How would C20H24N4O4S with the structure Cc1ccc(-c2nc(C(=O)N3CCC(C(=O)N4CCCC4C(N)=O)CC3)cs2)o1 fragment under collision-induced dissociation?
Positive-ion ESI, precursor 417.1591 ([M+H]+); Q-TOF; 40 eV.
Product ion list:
192.012: 100 = C9H6NO2S+ | 275.085: 50 = C14H15N2O2S+ | 303.081: 29 = C15H15N2O3S+ | 221.039: 13 | 210.023: 4 | 120.045: 4 = C7H6NO+ | 164.017: 2 = C8H6NOS+.
